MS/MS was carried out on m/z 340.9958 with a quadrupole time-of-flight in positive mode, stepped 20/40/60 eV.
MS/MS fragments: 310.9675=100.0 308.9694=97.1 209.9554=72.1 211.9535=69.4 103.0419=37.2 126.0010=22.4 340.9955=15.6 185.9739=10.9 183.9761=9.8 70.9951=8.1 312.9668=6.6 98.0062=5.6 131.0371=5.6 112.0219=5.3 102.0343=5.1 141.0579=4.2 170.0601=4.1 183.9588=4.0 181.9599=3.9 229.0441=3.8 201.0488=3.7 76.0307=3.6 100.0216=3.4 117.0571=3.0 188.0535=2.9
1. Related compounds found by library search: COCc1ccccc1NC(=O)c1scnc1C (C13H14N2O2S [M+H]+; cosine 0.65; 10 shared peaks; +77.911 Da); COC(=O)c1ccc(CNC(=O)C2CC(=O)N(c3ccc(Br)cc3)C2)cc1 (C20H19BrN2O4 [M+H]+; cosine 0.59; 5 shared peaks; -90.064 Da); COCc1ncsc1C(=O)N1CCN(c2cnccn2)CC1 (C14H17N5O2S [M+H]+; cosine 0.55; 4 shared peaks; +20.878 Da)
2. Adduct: [M+H]+
3. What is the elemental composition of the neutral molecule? C13H13BrN2O2S
4. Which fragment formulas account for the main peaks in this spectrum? 308.9694 C12H10BrN2OS+, 209.9554 C8H5BrNO+, 183.9761 C7H7BrN+, 126.0010 C5H4NOS+, 98.0062 C4H4NS+
5. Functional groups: amide; methoxy; benzene ring; thiazole; aryl bromide
6. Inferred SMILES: COCc1c(Br)cccc1NC(=O)c1scnc1C
